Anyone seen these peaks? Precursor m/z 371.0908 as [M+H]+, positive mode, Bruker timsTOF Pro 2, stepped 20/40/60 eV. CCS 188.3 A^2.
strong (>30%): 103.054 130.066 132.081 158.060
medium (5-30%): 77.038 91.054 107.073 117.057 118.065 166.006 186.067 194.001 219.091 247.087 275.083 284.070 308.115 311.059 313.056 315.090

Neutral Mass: 370.0833
Candidate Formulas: C18H15ClN4O3 (+0.7 ppm), C14H16F2N6S2 (-2.9 ppm), C11H20ClN4O6P (+7.1 ppm); 157 CHNOPSFCl formulas within 10 ppm
Formula: C18H15ClN4O3
Fragments: 186.067 C10H8N3O+, 91.054 C7H7+, 77.038 C6H5+
Smiles: COC(=O)c1ccc(Cl)c(NC(=O)c2cn(-c3ccc(C)cc3)nn2)c1
